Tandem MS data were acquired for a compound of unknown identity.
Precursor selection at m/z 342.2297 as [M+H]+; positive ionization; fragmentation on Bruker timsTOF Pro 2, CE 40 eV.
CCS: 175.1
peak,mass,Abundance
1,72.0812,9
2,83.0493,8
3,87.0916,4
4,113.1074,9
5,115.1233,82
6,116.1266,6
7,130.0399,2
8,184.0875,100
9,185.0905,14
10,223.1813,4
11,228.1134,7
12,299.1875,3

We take [M+H]+, so the intact neutral weighs 342.2297 - 1.0073 = 341.2224 Da.
Note: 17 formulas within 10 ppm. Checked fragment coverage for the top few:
C16H28FN5O2 -0.8 ppm, 53%
C11H29ClFN9 +1.7 ppm, 51%
C17H32N3O2P -2.3 ppm, 48%
C19H27N5O +2.5 ppm, 92%
Record: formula C19H27N5O; mass accuracy +2.5 ppm; RDBE 9; chosen by fragment support.
Which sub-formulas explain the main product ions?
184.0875 C11H10N3+, loss of C8H18N2O
115.1233 C6H15N2+, loss of C13H13N3O
113.1074 C6H13N2+, loss of C13H15N3O
83.0493 C5H7O+, loss of C14H21N5
72.0812 C4H10N+, loss of C15H18N4O
Note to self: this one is CCN1CCN(C(=O)CC2CCN(c3ccc(C#N)nc3)CC2)CC1, C19H27N5O.
